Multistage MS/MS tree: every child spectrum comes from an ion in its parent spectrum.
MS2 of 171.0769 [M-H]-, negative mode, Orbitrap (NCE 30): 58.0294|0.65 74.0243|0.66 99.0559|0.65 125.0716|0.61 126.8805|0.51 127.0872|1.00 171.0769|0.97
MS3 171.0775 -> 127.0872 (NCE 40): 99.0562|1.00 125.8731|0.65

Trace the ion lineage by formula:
C7H11N2O3- -(CO2)-> C6H11N2O-
formula	C7H12N2O3
class	Organic acids and derivatives > Carboxylic acids and derivatives > Amino acids, peptides, and analogues
smiles	O=C(NCC(=O)O)C1CCCN1
name	H-pro-gly-oh
